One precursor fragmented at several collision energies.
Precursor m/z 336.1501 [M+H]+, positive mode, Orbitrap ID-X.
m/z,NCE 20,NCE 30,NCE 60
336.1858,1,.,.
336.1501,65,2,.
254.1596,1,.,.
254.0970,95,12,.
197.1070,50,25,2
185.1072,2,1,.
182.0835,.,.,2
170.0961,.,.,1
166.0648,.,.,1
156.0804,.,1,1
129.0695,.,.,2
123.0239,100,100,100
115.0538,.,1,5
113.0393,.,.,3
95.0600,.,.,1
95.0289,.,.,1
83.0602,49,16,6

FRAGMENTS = 197.1070 C13H13N2+, 123.0239 C7H4FO+, 83.0602 C4H7N2+
FORMULA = C20H18FN3O
SMILES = Cn1cc(C2CN(C(=O)c3ccccc3F)Cc3ccccc32)cn1
